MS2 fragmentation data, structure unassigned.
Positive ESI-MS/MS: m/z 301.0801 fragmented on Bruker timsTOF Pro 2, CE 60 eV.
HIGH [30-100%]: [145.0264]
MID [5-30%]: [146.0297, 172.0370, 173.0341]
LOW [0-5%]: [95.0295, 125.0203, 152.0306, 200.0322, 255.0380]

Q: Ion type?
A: [M+H]+
Q: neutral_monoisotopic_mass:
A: 300.0722
Q: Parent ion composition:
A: C13H12F3N2O3+
Q: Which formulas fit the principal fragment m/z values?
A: 173.0341 C9H5N2O2+; 145.0264 C7H4F3+
Q: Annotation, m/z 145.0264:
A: C7H4F3+
Q: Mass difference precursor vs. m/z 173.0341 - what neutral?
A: C4H7F3O
Q: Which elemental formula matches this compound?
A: C13H11F3N2O3
Q: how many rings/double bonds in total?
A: 8
Q: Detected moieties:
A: ester; phenol; benzene ring; pyrazole; trifluoromethyl
Q: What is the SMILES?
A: CCOC(=O)c1nn(-c2cccc(C(F)(F)F)c2)cc1O
